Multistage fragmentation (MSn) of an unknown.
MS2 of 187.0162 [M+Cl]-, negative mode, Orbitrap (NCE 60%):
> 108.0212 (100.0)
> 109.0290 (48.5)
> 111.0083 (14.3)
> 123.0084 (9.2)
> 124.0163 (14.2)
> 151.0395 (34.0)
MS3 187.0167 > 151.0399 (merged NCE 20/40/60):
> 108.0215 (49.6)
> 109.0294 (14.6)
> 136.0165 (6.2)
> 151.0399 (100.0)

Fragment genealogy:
C8H8ClO3- -(ClH)-> C8H7O3-
- What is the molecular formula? C8H8O3
- Compound: 3',4'-Dihydroxyacetophenone
- Structure, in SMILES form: CC(=O)c1ccc(O)c(O)c1
